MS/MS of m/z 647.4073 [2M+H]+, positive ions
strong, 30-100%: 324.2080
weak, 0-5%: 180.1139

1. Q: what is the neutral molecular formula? C20H25N3O
2. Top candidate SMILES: c1(CC(=O)NC2CC(C)(C)c3ccccc32)n[nH]c2c1CCCC2
3. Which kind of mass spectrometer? Bruker timsTOF Pro 2
4. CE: 20 eV
5. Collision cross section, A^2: 270.9
